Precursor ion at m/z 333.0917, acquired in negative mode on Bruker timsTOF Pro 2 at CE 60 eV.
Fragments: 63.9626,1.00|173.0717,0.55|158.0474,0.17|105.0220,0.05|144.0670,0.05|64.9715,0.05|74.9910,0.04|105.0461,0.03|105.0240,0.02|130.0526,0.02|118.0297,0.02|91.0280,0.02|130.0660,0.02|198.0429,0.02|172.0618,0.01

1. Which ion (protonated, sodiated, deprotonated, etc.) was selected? [M-H]-
2. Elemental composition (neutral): C16H18N2O4S
3. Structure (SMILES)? O=C(CC1CCS(=O)(=O)C1)Nc1ccc2nc(C3CC3)oc2c1
